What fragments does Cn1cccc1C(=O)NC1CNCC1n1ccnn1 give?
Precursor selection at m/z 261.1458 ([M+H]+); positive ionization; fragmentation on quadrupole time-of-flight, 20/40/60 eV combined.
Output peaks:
68.050/20; 80.050/11; 82.065/9; 108.045/100; 125.071/6; 137.083/16; 261.146/28
Ion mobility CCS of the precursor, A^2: 157.0
